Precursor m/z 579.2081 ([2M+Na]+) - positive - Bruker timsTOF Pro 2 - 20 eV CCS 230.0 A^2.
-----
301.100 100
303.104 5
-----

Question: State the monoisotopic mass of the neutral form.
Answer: 278.1089
Question: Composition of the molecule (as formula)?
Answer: C14H18N2O2S
